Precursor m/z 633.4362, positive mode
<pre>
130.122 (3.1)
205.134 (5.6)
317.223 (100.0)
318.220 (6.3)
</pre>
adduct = [2M+H]+
formula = C19H28N2O2
fragments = 317.223 C19H29N2O2+, 205.134 C12H17N2O+, 130.122 C7H16NO+
rdbe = 7
smiles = N(C(=O)NCC1(c2ccccc2C)CC1)C1CCOC(C)(C)C1
instrument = Bruker timsTOF Pro 2
collision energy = 20 eV
ccs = 261.9
